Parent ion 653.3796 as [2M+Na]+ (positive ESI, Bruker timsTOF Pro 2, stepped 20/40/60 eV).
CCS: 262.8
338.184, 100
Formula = C18H25N3O2
Rdbe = 8
